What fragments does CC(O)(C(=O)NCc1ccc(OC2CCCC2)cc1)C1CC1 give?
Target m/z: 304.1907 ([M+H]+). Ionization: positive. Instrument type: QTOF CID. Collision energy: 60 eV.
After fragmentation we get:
69.071 [27] C5H9+; 77.038 [827] C6H5+; 79.054 [441] C6H7+; 91.056 [23] C7H7+; 97.054 [25]; 107.049 [1000] C7H7O+; 146.073 [38] C10H10O+; 160.088 [20] C11H12O+
